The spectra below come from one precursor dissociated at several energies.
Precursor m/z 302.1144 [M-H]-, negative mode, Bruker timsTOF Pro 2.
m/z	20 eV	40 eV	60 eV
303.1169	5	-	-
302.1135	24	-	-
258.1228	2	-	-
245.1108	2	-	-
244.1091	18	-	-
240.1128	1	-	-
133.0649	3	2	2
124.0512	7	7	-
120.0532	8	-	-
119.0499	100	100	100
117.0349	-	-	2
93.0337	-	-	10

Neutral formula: C15H17N3O4. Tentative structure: c1cc(C(C)NC(=O)c2cn(C)cn2)ccc1OCC(=O)O.
